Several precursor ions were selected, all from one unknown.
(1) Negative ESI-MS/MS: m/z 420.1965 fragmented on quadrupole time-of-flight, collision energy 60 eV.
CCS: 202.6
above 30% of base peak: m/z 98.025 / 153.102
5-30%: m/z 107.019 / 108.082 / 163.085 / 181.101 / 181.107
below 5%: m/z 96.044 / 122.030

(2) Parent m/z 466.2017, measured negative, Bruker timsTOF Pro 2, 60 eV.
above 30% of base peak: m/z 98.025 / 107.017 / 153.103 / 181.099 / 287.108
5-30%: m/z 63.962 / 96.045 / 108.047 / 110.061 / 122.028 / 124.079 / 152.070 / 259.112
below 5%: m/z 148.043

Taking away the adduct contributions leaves 421.2038 from 420.1965 as [M-H]-; 421.2035 from 466.2017 as [M+HCOO]-.
Assigned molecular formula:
C21H31N3O4S
Can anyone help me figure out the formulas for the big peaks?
from the [M+HCOO]- precursor, 181.099 C9H13N2O2-, 153.103 C8H13N2O-, 110.061 C6H8NO-, 107.017 C3H7O2S-, 98.025 C4H4NO2-
What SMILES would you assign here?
CCCS(=O)(=O)N1CCC(NC(=O)C2CC(=O)N(c3ccccc3CC)C2)CC1
Compound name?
1-(2-ethylphenyl)-5-oxo-N-[1-(propane-1-sulfonyl)piperidin-4-yl]pyrrolidine-3-carboxamide
